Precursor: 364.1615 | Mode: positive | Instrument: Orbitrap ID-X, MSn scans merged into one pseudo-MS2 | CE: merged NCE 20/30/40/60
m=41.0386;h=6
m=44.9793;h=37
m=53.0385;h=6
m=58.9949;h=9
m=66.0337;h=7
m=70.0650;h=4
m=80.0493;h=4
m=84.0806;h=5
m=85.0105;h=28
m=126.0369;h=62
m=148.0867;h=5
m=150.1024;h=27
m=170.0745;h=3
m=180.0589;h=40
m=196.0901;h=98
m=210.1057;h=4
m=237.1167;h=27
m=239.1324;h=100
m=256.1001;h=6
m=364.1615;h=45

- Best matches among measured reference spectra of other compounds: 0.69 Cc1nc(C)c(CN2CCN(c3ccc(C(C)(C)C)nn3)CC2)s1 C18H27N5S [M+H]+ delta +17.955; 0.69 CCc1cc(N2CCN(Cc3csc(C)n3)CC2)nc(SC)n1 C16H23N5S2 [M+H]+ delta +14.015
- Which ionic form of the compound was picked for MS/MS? [M+H]+
- Which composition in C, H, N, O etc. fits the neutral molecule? C17H25N5S2
- Double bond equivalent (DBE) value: 8
- Annotated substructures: tertiary amine; thioether; piperazine; thiazole; pyrimidine
- Inferred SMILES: CSc1nc(C)c(C)c(N2CCN(Cc3sc(C)nc3C)CC2)n1
